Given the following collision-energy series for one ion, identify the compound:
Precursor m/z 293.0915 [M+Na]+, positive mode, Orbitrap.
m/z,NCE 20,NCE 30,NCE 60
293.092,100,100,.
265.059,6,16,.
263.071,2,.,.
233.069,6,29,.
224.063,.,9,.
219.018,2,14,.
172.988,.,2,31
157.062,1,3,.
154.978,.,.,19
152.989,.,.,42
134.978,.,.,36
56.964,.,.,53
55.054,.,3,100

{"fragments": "265.059 C11H15NaO4P+; 219.018 C9H9NaO3P+", "formula": "C13H19O4P", "smiles": "O=P(OCC)(OCC)C(C)C(=O)c1ccccc1"}
